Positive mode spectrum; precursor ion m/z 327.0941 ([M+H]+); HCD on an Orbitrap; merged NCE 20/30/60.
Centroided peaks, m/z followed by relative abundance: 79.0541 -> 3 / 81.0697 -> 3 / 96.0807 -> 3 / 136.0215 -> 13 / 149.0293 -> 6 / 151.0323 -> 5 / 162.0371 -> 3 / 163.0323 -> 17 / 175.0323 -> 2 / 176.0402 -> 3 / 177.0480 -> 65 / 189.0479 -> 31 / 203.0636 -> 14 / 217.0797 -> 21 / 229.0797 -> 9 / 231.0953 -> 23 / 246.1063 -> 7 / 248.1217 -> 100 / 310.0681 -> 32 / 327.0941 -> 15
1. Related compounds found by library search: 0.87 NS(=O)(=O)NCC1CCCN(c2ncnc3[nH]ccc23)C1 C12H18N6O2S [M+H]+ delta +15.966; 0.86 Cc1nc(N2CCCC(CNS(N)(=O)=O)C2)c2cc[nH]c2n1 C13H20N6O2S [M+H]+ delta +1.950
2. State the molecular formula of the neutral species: C13H18N4O2S2
3. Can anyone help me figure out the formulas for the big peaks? 310.0681 C13H16N3O2S2+; 248.1217 C13H18N3S+; 177.0480 C9H9N2S+
4. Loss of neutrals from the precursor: H3N (ammonia) to 310.0681
5. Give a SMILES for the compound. NS(=O)(=O)NCC1CCCN(c2nc3ccccc3s2)C1
